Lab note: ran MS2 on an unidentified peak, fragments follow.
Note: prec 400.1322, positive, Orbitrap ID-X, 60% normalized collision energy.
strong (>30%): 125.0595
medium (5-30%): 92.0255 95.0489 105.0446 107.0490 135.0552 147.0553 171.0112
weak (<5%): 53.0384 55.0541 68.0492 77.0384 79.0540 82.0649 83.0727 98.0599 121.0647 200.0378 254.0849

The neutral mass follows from [M+H]+ as 400.1322 - 1.0073 = 399.1249 Da.
Elemental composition C20H21N3O4S (-0.9 ppm, RDBE 12), picked from 78 formulas within 5 ppm.
So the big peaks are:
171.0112 C7H7O3S+, loss of C13H15N3O
147.0553 C8H7N2O+, loss of C12H15NO3S
107.0490 C7H7O+, loss of C13H15N3O3S
95.0489 C6H7O+, loss of C14H15N3O3S
92.0255 C6H4O+, loss of C14H18N3O3S
82.0649 C5H8N+, loss of C15H14N2O4S
77.0384 C6H5+, loss of C14H17N3O4S; phenyl
Which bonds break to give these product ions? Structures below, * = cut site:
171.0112 *S(=O)(=O)c1cccc(OC)c1
147.0553 *n1cnc2ccccc2c1=O
107.0490 *c1cccc(OC)c1
95.0489 *Oc1cccc(*)c1
The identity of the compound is COc1cccc(S(=O)(=O)N2CCCC(n3cnc4ccccc4c3=O)C2)c1, formula C20H21N3O4S.
